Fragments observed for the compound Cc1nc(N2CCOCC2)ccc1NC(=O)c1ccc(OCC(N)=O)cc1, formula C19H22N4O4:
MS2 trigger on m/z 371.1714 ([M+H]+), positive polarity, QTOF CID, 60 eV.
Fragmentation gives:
108.0682: 8% "C6H8N2+",
121.0288: 100% "C7H5O2+",
135.0805: 31%,
148.0877: 69% "C8H10N3+",
149.0950: 54%,
162.1033: 8% "C9H12N3+",
192.1143: 17% "C10H14N3O+",
193.1215: 49%
